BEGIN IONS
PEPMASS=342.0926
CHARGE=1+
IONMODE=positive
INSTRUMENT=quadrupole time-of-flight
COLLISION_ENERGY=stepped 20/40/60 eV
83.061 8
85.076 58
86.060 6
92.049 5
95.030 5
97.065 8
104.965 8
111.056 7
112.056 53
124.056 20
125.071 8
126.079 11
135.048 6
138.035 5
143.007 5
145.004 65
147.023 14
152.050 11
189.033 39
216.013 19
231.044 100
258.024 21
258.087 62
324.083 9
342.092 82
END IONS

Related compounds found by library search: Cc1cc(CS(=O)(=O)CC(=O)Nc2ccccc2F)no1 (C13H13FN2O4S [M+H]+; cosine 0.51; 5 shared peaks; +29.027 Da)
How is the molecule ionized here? [M+H]+
Determine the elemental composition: C14H16FN3O4S
Output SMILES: c1c(F)cccc1NC(=O)CS(=O)(=O)Cc1nc(CCC)no1
